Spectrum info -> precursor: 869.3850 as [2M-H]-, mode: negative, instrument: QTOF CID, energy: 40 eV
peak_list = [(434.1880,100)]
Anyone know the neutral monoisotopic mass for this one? 435.1940
Formula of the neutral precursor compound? C20H29N5O4S
